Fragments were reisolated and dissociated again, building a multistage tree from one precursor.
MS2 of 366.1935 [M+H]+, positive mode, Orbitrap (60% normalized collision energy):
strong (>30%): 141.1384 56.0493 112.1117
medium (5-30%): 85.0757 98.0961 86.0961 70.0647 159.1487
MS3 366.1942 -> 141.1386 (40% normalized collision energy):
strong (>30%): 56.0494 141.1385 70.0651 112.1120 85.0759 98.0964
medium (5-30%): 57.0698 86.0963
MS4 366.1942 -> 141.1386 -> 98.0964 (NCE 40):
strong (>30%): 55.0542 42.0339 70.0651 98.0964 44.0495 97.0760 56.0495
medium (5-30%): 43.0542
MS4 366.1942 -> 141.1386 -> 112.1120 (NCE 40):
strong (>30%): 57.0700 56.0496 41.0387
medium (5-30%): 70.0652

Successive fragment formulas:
C19H29ClN3O2+ -(C11H12ClNO2)-> C8H17N2+ -(C2H5N)-> C6H12N+
C19H29ClN3O2+ -(C11H12ClNO2)-> C8H17N2+ -(CH3N)-> C7H14N+
1. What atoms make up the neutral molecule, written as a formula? C19H28ClN3O2
2. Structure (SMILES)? CC(C)(O)CN1CCN(C(=O)NC2CC(c3ccc(Cl)cc3)C2)CC1
